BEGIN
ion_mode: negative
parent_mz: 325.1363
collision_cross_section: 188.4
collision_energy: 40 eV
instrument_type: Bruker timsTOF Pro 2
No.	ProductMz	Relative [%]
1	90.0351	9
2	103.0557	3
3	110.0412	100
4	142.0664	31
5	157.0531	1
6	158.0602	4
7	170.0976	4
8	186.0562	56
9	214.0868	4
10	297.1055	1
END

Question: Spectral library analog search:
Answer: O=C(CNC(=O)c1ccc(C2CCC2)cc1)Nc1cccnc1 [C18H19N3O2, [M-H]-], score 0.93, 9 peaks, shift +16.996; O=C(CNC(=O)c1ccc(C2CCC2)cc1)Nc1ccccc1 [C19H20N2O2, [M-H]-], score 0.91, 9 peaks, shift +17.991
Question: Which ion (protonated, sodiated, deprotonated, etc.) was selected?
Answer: [M-H]-
Question: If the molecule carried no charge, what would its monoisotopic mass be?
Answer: 326.1431
Question: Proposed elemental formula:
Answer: C19H19FN2O2
Question: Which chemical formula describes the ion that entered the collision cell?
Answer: C19H18FN2O2-
Question: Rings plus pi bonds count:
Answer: 11
Question: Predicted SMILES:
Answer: O=C(CNC(=O)c1ccc(C2CCC2)cc1)Nc1cccc(F)c1
